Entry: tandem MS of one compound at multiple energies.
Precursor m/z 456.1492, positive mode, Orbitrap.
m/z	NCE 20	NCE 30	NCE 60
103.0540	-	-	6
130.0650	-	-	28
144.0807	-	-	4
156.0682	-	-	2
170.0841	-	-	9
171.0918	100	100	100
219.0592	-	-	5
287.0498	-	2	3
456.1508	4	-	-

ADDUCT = [M+H]+
FRAGMENTS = 171.0918 C11H11N2+
FORMULA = C25H21N5O2S
SMILES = Cn1ccnc1C(NC(=O)c1cnc2sc(Cc3ccccc3)cn2c1=O)c1ccccc1
